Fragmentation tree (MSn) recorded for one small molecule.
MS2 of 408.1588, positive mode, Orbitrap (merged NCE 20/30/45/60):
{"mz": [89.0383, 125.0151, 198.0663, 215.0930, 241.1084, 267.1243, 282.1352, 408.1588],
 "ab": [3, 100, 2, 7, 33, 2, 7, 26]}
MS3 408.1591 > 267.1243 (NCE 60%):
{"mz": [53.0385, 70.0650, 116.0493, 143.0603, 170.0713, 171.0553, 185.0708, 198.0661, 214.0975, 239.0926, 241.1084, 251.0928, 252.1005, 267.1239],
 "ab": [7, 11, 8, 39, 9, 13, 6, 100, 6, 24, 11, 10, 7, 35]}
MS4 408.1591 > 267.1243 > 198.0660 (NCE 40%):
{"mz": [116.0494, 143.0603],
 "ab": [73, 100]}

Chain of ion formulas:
C22H23ClN5O+ -(C7H8ClN)-> C15H15N4O+ -(C4H7N)-> C11H8N3O+
- In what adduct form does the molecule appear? [M+H]+
- Molecular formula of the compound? C22H22ClN5O
- So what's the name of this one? 4-[4-(4-chlorobenzyl)-1-piperazinyl]-7,9-dimethylpyrido[3',2':4,5]furo[3,2-d]pyrimidine
- Suggested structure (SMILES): Cc1cc(C)c2c(n1)oc1c(N3CCN(Cc4ccc(Cl)cc4)CC3)ncnc12
